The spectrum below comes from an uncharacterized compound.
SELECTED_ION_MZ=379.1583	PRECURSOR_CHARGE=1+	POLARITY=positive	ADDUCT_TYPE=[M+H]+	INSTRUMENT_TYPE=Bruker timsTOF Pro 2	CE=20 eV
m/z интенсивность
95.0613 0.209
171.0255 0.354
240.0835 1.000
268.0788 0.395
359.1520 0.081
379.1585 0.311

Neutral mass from [M+H]+: 379.1583 - 1.0073 = 378.1510 Da.
106 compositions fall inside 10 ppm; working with C18H20F2N4O3 (+1.8 ppm; RDBE 10).
Which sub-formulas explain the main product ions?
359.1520 C18H20FN4O3+, loss of hydrogen fluoride (FH)
268.0788 C13H12F2NO3+, loss of C5H9N3
240.0835 C12H12F2NO2+, loss of C6H9N3O
171.0255 C8H5F2O2+, loss of C10H16N4O
Proposed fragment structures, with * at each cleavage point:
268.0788 *C(=O)C1CCCN1C(=O)c1ccccc1OC(F)F
240.0835 *C1CCCN1C(=O)c1ccccc1OC(F)F
171.0255 *C(=O)c1ccccc1OC(F)F
Solution: 1-[2-(difluoromethoxy)benzoyl]-N-[(1-methyl-1H-pyrazol-5-yl)methyl]pyrrolidine-2-carboxamide (C18H20F2N4O3), SMILES Cn1nccc1CNC(=O)C1CCCN1C(=O)c1ccccc1OC(F)F.
